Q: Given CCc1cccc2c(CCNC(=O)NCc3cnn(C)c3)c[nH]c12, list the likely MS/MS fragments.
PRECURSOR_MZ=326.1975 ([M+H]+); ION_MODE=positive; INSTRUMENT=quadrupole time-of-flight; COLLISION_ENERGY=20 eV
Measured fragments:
> 30 %: 83.061 [C4H7N2+]	95.061 [C5H7N2+]	172.113 [C12H14N+]	215.118 [C13H15N2O+]. 5–30 %: 160.113 [C11H14N+]	184.113	189.140 [C12H17N2+]	201.140	227.119 [C14H15N2O+]	244.145 [C14H18N3O+]	266.166	309.172 [C18H21N4O+].
Collision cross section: 171.9
